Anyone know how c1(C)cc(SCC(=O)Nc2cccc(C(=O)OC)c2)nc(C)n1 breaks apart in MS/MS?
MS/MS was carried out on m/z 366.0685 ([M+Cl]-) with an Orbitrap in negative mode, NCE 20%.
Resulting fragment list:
strong (>30%): 330.0914 [C16H16N3O3S-]
medium (5-30%): 256.1083 153.0483
